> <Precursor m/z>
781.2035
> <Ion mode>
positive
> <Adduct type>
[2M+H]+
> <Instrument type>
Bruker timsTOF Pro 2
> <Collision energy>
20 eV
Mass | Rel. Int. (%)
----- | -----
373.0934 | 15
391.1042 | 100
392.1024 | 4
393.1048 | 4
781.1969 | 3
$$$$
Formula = C19H19ClN2O5
